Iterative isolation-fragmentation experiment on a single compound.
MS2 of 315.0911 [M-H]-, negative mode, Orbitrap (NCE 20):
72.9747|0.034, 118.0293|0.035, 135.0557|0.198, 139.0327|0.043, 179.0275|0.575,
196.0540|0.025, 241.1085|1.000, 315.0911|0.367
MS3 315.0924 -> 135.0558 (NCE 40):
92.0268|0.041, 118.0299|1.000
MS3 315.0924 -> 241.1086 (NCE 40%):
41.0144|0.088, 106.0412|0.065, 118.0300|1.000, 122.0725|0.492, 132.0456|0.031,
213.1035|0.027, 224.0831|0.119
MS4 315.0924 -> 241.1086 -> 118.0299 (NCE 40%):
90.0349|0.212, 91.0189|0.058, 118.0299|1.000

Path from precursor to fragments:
C15H15N4O2S- -(C8H8N2OS)-> C7H7N2O-
Question: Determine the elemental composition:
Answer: C15H16N4O2S
Question: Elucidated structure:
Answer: Cc1cc(C)nc(SCC(=O)NN=Cc2cccc(O)c2)n1
